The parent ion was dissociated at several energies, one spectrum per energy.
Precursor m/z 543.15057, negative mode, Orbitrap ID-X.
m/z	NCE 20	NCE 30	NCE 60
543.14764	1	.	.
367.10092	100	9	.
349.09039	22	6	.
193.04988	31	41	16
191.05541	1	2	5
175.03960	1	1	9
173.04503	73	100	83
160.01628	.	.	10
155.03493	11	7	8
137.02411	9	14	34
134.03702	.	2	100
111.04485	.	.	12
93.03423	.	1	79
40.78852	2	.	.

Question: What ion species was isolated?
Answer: [M-H]-
Question: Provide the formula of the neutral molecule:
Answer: C27H28O12
Question: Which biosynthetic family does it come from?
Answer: Shikimates and Phenylpropanoids; Phenylpropanoids (C6-C3)
Question: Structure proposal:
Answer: COc1cc(C=CC(=O)OC2CC(O)(C(=O)O)CC(O)C2OC(=O)C=Cc2ccc(O)c(OC)c2)ccc1O
Question: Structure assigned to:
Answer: 4,5-Diferuloylquinic acid
